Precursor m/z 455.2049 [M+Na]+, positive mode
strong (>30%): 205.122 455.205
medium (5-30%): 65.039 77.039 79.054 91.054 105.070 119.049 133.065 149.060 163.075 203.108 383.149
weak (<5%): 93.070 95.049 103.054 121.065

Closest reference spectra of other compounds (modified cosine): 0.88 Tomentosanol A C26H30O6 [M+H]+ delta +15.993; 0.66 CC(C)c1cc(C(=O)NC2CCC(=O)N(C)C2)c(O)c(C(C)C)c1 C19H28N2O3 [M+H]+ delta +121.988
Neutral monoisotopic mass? 432.2148
Possible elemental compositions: C24H32O7 (+2.0 ppm), C14H33FN6O6S (-2.2 ppm), C18H25FN10O2 (+2.5 ppm); 62 CHNOPSFCl formulas within 5 ppm
Formula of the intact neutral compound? C24H32O7
Fragment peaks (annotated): 383.149 C22H23O6+, 205.122 C13H17O2+, 163.075 C10H11O2+, 149.060 C9H9O2+, 119.049 C8H7O+, 105.070 C8H9+, 91.054 C7H7+, 79.054 C6H7+
Hallmark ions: 91.054 = benzyl/tropylium; 77.039 = phenyl
Assign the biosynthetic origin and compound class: Shikimates and Phenylpropanoids / Lignans / Dibenzocyclooctadienes lignans
Functional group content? alcohol, methoxy, benzene ring
SMILES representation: COc1cc2c(c(OC)c1OC)-c1c(cc(OC)c(OC)c1OC)CC(C)(O)C(C)C2
Any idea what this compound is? Schisandrin
Which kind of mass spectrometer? Orbitrap ID-X, MSn scans merged into one pseudo-MS2
Energy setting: merged NCE 20/30/40/60
